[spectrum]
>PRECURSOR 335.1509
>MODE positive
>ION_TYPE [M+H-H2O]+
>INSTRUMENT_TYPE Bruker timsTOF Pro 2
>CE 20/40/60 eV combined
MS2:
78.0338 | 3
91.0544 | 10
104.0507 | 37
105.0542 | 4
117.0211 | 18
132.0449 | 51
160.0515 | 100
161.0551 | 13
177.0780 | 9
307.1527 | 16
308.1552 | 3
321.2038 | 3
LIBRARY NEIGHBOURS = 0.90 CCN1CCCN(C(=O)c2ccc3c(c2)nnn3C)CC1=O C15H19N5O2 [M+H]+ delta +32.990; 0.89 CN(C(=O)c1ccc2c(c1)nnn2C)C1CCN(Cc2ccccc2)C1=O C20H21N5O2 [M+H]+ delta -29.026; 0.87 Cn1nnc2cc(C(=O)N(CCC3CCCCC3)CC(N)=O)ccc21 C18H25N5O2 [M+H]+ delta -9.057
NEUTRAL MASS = 352.1535
CANDIDATE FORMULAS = C16H29FO3S2 (-0.1 ppm), C19H20N4O3 (+1.8 ppm), C15H28O7S (-3.9 ppm), C10H25N8O2PS (-4.8 ppm), C16H30ClO4P (-8.1 ppm); 58 CHNOPSFCl formulas within 10 ppm
FORMULA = C19H20N4O3
FRAGMENTS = 160.0515 C8H6N3O+; 132.0449 C8H6NO+; 91.0544 C7H7+
SMILES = CCC(CNC(=O)c1ccc2c(c1)nnn2C)(C(=O)O)c1ccccc1
